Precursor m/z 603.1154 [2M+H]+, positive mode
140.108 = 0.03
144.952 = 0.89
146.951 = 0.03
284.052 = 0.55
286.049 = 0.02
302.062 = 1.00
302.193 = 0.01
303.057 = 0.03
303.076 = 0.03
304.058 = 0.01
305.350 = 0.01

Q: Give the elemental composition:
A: C13H16ClNO3S
Q: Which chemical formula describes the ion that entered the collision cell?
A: C26H33Cl2N2O6S2+
Q: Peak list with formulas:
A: 302.062 C13H17ClNO3S+; 284.052 C13H15ClNO2S+; 144.952 C5H2ClOS+
Q: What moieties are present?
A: carboxylic acid, amide, piperidine, thiophene, aryl chloride
Q: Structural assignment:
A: O=C(O)CCC1CCCN(C(=O)c2ccc(Cl)s2)C1
Q: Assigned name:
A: 3-[1-(5-chlorothiophene-2-carbonyl)piperidin-3-yl]propanoic acid
Q: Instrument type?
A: Bruker timsTOF Pro 2
Q: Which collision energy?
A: 40 eV
Q: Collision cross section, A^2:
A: 210.7
